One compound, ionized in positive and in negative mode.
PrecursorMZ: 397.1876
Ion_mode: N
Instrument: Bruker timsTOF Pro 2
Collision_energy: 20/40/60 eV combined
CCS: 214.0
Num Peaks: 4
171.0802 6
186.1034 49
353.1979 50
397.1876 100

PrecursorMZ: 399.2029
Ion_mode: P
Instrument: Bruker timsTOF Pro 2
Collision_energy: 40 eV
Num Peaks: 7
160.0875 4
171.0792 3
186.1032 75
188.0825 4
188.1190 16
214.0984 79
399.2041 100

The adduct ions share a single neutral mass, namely 398.1949 from 397.1876 as [M-H]-, 398.1956 from 399.2029 as [M+H]+.
1. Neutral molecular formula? C21H26N4O4
2. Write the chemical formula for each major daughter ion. from the [M+H]+ precursor, 214.0984 C12H12N3O+, 188.1190 C11H14N3+, 188.0825 C10H10N3O+, 186.1032 C11H12N3+, 160.0875 C9H10N3+
3. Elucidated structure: Cc1nn(C)c2nc(C3CC3)cc(C(=O)N3CC(C(=O)O)C(C4CCOC4)C3)c12
